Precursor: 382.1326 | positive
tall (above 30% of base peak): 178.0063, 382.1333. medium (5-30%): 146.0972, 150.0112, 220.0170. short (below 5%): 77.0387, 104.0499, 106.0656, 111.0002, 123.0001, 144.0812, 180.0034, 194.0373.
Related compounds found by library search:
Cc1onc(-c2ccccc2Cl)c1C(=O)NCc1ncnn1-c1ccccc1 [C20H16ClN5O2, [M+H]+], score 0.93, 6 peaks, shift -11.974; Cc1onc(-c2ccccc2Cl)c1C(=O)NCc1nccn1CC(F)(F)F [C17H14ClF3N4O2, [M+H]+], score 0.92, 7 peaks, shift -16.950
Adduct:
[M+H]+
Neutral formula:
C21H20ClN3O2
Which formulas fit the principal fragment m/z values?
220.0170 C11H7ClNO2+; 178.0063 C9H5ClNO+; 150.0112 C8H5ClN+; 146.0972 C10H12N+; 111.0002 C6H4Cl+
Ring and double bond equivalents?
13
Which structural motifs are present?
amide; aniline nitrogen; benzene ring; pyrrolidine; aryl chloride
Structure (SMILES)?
Cc1onc(-c2ccccc2Cl)c1C(=O)NC1CCN(c2ccccc2)C1
MS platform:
Bruker timsTOF Pro 2
Collision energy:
stepped 20/40/60 eV
Collision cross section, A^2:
190.5
